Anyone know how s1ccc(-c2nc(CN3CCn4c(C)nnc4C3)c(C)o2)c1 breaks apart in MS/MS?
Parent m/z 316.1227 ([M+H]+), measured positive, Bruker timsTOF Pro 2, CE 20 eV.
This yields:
137.0827 (7), 138.0904 (13), 139.0983 (83), 178.0327 (51), 180.0279 (3), 180.0478 (8), 316.1232 (100)
